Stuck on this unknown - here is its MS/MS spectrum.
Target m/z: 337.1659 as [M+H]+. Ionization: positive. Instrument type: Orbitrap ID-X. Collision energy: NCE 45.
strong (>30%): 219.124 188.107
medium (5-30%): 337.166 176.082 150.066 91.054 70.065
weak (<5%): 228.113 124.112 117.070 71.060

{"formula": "C19H20N4O2", "smiles": "Cc1ccc2oc(N3CCN(C(=O)Cc4ccccc4)CC3)nc2n1"}
